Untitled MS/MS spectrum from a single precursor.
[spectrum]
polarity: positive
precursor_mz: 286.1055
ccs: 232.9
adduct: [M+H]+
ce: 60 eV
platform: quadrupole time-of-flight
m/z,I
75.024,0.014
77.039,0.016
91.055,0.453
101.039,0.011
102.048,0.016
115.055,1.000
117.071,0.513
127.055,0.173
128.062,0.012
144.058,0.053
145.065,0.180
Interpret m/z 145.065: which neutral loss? C4H6F3NO
Which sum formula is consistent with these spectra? C14H14F3NO2
Which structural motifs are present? amide, benzene ring, furan, trifluoromethyl
Give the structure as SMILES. CC(c1cc2ccccc2o1)N(C)C(=O)CC(F)(F)F
Compound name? N-[1-(1-benzofuran-2-yl)ethyl]-3,3,3-trifluoro-N-methylpropanamide
